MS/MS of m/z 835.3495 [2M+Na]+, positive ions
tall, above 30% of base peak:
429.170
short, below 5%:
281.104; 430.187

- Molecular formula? C23H23FN4O2
- MS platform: Bruker timsTOF Pro 2
- Collision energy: 60 eV
- Collision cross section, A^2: 288.6
